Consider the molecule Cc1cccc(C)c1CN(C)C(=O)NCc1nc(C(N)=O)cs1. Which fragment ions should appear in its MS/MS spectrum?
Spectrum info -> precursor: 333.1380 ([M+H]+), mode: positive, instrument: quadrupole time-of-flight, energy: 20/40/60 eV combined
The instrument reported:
1) 276.117 0.03 [C14H18N3OS+]
2) 198.060 0.08
3) 170.040 0.02 [C6H8N3OS+]
4) 137.084 0.11
5) 122.059 0.04
6) 120.081 0.05
7) 119.086 1.00 [C9H11+]
8) 117.070 0.05 [C9H9+]
9) 103.055 0.03 [C8H7+]
10) 91.054 0.15 [C7H7+]
11) 77.039 0.02 [C6H5+]
CCS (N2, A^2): 185.4
